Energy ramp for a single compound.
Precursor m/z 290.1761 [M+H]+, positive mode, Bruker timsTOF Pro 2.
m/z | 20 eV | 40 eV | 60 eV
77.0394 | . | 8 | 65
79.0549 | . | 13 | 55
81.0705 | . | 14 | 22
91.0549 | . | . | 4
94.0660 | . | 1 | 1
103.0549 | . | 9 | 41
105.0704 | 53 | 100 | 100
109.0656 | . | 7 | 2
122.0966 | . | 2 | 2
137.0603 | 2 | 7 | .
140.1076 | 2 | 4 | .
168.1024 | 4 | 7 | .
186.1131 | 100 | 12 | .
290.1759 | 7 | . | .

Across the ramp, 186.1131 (C9H16NO3+) is the base peak at the low end and 105.0704 (C8H9+) at the high end.
Question: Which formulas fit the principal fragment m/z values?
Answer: 186.1131 C9H16NO3+; 105.0704 C8H9+; 103.0549 C8H7+; 81.0705 C6H9+; 79.0549 C6H7+; 77.0394 C6H5+
Question: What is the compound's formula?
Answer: C17H23NO3
Question: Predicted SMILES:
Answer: CC(c1ccccc1)N(C)C(=O)C1CCC(C(=O)O)CC1
